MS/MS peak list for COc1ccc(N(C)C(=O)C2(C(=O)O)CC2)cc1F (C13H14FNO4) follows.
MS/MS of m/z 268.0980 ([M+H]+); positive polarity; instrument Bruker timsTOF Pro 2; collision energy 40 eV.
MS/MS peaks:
strong (>30%): 95.013 113.024 126.036 141.059 [C7H8FNO+] 154.067 [C8H9FNO+] 207.070 [C11H10FNO2+]
medium (5-30%): 139.044 [C7H6FNO+] 140.052 [C7H7FNO+] 156.083 [C8H11FNO+] 164.053 [C9H7FNO+] 179.074 [C10H10FNO+] 182.061 [C9H9FNO2+] 191.075 [C11H10FNO+] 192.047 [C10H7FNO2+] 206.063 [C11H9FNO2+] 234.056 [C12H9FNO3+] 235.064 [C12H10FNO3+] 250.089 [C13H13FNO3+]
